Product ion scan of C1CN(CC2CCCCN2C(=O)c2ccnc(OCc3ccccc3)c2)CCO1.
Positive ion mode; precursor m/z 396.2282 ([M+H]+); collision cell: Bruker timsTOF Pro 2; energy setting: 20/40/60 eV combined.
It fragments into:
over 30%: 309.161 [C19H21N2O2+] 91.054 [C7H7+] 396.229 [C23H30N3O3+] | 5 to 30%: 212.072 [C13H10NO2+] 190.111 [C11H14N2O+] | up to 5%: 166.066 [C12H8N+] 184.076 [C12H10NO+] 156.081 [C11H10N+] 94.029 [C5H4NO+] 176.108 [C11H14NO+] 163.100 [C10H13NO+]
